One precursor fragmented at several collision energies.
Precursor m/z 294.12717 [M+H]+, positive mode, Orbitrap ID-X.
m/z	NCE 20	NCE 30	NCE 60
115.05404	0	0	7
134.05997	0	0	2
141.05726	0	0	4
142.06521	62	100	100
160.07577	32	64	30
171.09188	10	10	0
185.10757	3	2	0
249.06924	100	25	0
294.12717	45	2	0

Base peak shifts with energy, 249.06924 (C12H13N2O2S+) first, then 142.06521 (C10H8N+) at the top of the ramp.
- Which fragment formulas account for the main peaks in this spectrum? 249.06924 C12H13N2O2S+; 171.09188 C11H11N2+; 142.06521 C10H8N+
- Chemical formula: C14H19N3O2S
- Can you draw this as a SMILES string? CN(C)S(=O)(=O)CCNCc1cccc2cccnc12
